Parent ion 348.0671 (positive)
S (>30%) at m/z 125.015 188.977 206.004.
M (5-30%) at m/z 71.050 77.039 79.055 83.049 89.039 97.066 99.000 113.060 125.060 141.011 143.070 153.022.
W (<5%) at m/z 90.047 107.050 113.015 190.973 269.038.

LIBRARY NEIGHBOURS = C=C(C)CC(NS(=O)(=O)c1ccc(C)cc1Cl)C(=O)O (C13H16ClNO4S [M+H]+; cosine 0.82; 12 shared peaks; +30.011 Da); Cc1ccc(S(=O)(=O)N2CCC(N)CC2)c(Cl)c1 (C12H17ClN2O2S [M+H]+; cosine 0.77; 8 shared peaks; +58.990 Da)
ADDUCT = [M+H]+
NEUTRAL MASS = 347.0594
CANDIDATE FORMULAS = C14H18ClNO5S (+1.2 ppm), C14H19FNO2PS2 (+5.6 ppm), C10H20Cl2N3O4P (+8.6 ppm); 102 CHNOPSFCl formulas within 10 ppm
FORMULA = C14H18ClNO5S
FRAGMENTS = 206.004 C7H9ClNO2S+, 188.977 C7H6ClO2S+, 125.060 C7H9O2+, 125.015 C7H6Cl+, 113.060 C6H9O2+, 97.066 C6H9O+, 89.039 C7H5+, 79.055 C6H7+
SMILES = Cc1ccc(S(=O)(=O)NC2(CC(=O)O)CCOCC2)c(Cl)c1
INSTRUMENT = Bruker timsTOF Pro 2
COLLISION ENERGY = stepped 20/40/60 eV
CCS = 179.5
